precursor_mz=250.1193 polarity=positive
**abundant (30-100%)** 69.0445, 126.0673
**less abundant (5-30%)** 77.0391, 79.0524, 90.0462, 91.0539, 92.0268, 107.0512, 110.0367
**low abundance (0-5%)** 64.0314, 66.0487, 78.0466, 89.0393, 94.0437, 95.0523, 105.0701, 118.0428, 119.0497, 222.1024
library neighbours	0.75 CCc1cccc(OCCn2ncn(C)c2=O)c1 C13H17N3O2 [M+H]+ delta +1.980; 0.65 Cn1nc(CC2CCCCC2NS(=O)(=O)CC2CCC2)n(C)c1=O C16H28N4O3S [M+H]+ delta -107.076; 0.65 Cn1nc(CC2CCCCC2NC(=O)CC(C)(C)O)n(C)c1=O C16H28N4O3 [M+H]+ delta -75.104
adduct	[M+H]+
candidate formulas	C12H15N3O3 (+2.7 ppm), C11H20ClNO3 (-4.6 ppm), C7H15F4N3O2 (+8.0 ppm), C12H15F4N (-8.2 ppm); 10 CHNOPSFCl formulas within 10 ppm
formula	C12H15N3O3
fragments	126.0673 C5H8N3O+; 92.0268 C4H2N3+; 77.0391 C6H5+
diagnostic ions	77.0391 = phenyl
smiles	C(Cn1ncn(C)c1=O)Oc1cccc(OC)c1
name	1-[2-(3-methoxyphenoxy)ethyl]-4-methyl-4,5-dihydro-1H-1,2,4-triazol-5-one
instrument	Bruker timsTOF Pro 2
collision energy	60 eV
ccs	155.5
